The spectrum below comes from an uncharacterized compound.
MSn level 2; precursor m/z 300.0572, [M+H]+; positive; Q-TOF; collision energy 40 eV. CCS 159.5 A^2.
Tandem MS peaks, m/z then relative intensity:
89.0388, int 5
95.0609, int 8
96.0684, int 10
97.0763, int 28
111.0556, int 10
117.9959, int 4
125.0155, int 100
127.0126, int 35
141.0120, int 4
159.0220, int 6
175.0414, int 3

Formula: C12H14ClN3O2S
Smiles: Cc1nn(C)cc1S(=O)(=O)NCc1ccccc1Cl
Name: N-[(2-chlorophenyl)methyl]-1,3-dimethyl-1H-pyrazole-4-sulfonamide
